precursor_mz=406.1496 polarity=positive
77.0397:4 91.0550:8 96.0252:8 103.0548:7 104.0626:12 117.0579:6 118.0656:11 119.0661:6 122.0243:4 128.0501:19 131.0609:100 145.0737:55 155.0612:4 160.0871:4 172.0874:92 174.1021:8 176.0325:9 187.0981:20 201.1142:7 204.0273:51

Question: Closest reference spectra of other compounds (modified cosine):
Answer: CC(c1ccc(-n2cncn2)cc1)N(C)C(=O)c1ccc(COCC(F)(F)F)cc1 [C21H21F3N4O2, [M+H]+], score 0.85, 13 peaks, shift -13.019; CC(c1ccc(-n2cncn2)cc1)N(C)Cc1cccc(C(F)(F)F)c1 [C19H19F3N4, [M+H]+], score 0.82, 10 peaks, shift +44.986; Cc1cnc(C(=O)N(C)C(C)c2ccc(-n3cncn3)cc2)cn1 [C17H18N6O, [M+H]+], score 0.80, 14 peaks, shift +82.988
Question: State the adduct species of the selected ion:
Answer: [M+H]+
Question: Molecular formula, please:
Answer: C19H18F3N5O2
Question: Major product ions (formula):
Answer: 204.0273 C8H5F3NO2+; 172.0874 C10H10N3+; 131.0609 C8H7N2+
Question: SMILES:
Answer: CC(c1ccc(-n2cncn2)cc1)N(C)C(=O)c1cccnc1OCC(F)(F)F
Question: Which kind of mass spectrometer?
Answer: Bruker timsTOF Pro 2
Question: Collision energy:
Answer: 60 eV
Question: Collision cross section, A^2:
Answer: 194.5
